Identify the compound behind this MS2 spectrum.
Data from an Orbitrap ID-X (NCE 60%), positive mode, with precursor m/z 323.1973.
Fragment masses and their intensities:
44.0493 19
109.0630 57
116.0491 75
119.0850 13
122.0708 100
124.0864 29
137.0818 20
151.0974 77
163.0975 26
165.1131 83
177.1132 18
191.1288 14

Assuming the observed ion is [M+H]+, M is 323.1973 - 1.0073 = 322.1900 Da.
Formula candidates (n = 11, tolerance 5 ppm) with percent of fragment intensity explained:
C10H26N8O2S +0.2 ppm, 20%
C14H27FN2O5 -1.2 ppm, 4%
C10H23F5N6 -1.3 ppm, 14%
C18H22N6 -1.8 ppm, 100%
C17H26N2O4 +2.4 ppm, 20%
Under C18H22N6, m/z 122.0708 reads as C6H8N3+; under C17H26N2O4 it has no valid formula.
We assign C18H22N6, which fits the MS/MS peaks best (-1.8 ppm; RDBE = 11).
Fragment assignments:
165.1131 C8H13N4+, loss of C10H10N2
163.0975 C8H11N4+, loss of C10H12N2
151.0974 C7H11N4+, loss of C11H12N2
124.0864 C6H10N3+, loss of C12H13N3
122.0708 C6H8N3+, loss of C12H15N3
116.0491 C8H6N+, loss of C10H17N5
109.0630 C5H7N3+, loss of C13H16N3
Candidate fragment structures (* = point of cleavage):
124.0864 *c1ccc(N(C)C)nn1
122.0708 *c1ccc(N(C)C)nn1
116.0491 *Cc1ccc(C#N)cc1
Answer: 4-({4-[6-(dimethylamino)pyridazin-3-yl]piperazin-1-yl}methyl)benzonitrile; C18H22N6; CN(C)c1ccc(N2CCN(Cc3ccc(C#N)cc3)CC2)nn1
